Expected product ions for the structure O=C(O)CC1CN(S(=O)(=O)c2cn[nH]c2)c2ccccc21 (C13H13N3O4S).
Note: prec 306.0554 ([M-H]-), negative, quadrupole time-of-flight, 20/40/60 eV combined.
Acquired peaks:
pico 306.056 intens. 100 C13H12N3O4S-
pico 129.984 intens. 61 C3H2N2O2S-
pico 262.066 intens. 39 C12H12N3O2S-
pico 130.992 intens. 20 C3H3N2O2S-
pico 66.023 intens. 10 C3H2N2-
pico 67.031 intens. 8 C3H3N2-
pico 82.018 intens. 8
pico 235.054 intens. 2
Collision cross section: 156.9
